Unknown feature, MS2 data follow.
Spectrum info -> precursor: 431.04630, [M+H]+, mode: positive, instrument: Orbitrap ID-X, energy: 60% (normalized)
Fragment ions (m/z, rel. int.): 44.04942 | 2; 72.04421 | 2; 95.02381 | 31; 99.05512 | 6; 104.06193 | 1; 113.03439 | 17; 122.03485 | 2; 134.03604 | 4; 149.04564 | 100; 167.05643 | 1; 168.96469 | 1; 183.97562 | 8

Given [M+H]+, one obtains M = 431.04630 - 1.0073 = 430.0390 Da.
The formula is C17H15BrN6O3 (+0.3 ppm, RDBE 13).
Which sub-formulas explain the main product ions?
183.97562 C7H7BrN+, loss of C10H9N5O3
149.04564 C6H5N4O+, loss of C11H11BrN2O2
113.03439 C4H5N2O2+, loss of C13H11BrN4O
99.05512 C4H7N2O+, loss of C13H9BrN4O2
95.02381 C4H3N2O+, loss of C13H13BrN4O2
Best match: O=C1NCCN(C(=O)Cn2ncn3nccc3c2=O)C1c1ccccc1Br [C17H15BrN6O3]
Isomeric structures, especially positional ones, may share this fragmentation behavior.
